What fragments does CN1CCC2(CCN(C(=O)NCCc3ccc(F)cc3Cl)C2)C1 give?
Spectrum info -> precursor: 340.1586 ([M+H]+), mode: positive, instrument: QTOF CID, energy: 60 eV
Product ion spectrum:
70.0661:18 "C4H8N+" | 77.0390:18 "C6H5+" | 79.0548:40 | 80.0498:17 "C5H6N+" | 81.0579:17 "C5H7N+" | 81.0705:34 "C6H9+" | 82.0654:39 "C5H8N+" | 94.0655:32 "C6H8N+" | 96.0810:100 "C6H10N+" | 98.0968:24 "C6H12N+" | 101.0388:45 "C8H5+" | 102.0459:27 | 108.0811:24 "C7H10N+" | 110.0964:41 "C7H12N+" | 121.0453:30 "C8H6F+" | 124.0761:19 "C7H10NO+" | 124.1124:36 "C8H14N+" | 137.0154:23 "C8H6Cl+" | 157.0220:36 "C8H7ClF+" | 167.1183:16 "C9H15N2O+"
CCS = 170.8
